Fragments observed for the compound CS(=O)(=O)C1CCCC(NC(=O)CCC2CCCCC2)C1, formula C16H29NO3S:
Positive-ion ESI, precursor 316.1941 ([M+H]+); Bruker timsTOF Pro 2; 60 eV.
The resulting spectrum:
+++, 30-100%: 81.0700; 79.0547; 93.0700; 95.0861
++, 5-30%: 77.0389; 121.1006; 156.1389; 91.0544; 81.0002
+, 0-5%: 114.0912; 98.0942; 105.0700; 97.1023; 119.0850; 161.0622
